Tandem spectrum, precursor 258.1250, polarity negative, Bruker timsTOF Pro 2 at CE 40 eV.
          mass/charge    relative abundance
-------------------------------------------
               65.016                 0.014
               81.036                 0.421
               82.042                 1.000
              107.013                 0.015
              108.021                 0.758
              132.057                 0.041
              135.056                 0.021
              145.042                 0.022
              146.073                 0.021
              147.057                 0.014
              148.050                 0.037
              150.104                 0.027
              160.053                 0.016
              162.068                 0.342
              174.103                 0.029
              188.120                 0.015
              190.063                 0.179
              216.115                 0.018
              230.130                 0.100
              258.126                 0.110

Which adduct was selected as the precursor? [M-H]-. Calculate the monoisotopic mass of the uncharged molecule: 259.1321. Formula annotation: C14H17N3O2. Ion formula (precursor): C14H16N3O2-. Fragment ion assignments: 230.130 C13H16N3O-, 190.063 C9H8N3O2-, 162.068 C8H8N3O-, 132.057 C7H6N3-, 108.021 C4H2N3O-, 82.042 C3H4N3-, 81.036 C5H5O-. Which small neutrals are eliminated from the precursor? CO (carbon monoxide) to 230.130. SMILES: Cc1occc1C(=O)Nc1ccnn1C1CCCC1.
